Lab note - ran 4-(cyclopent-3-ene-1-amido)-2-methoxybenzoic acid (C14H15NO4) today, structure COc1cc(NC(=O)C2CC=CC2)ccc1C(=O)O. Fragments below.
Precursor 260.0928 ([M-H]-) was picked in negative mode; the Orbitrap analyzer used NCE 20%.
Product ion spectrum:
122.0607 = 17% C7H8NO-, 178.0141 = 5% C8H4NO4-, 216.1027 = 20% C13H14NO2-, 260.0927 = 100% C14H14NO4-
